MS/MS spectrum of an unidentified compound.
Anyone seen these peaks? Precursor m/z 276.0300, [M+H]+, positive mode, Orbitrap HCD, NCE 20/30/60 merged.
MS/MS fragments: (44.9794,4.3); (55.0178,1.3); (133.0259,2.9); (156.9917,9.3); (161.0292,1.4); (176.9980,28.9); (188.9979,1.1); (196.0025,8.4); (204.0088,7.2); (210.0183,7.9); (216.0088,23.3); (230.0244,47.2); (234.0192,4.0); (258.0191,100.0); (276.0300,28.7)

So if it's [M+H]+, the molecule itself is 276.0300 - 1.0073 = 275.0227 Da.
19 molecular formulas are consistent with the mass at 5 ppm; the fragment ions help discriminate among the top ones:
C11H8F3NO2S -0.2 ppm, 100%
C9H11ClN3O3P +0.2 ppm, 89%
C9H5N7O2S +0.7 ppm, 89%
C13H6FNO5 -1.0 ppm, 97%
C7H14ClNO6S -1.1 ppm, 88%
Peak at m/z 161.0292: consistent with C9H7NS+ from C11H8F3NO2S, impossible for C13H6FNO5.
On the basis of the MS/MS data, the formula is C11H8F3NO2S (-0.2 ppm; 7 rings and double bonds).
Fragments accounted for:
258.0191 C11H7F3NOS+, loss of water (H2O)
230.0244 C10H7F3NS+, loss of formic acid (or H2O + CO) (CH2O2)
216.0088 C9H5F3NS+, loss of acetic acid (C2H4O2)
210.0183 C10H6F2NS+, loss of CH3FO2
204.0088 C8H5F3NS+, loss of C3H4O2
196.0025 C9H4F2NS+, loss of C2H5FO2
Which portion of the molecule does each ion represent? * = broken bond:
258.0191 *C(=O)CCc1nc2cc(C(F)(F)F)ccc2s1
230.0244 *CCc1nc2cc(C(F)(F)F)ccc2s1
216.0088 *Cc1nc2cc(C(F)(F)F)ccc2s1
204.0088 *c1nc2cc(C(F)(F)F)ccc2s1
We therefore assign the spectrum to O=C(O)CCc1nc2cc(C(F)(F)F)ccc2s1, a compound of formula C11H8F3NO2S.
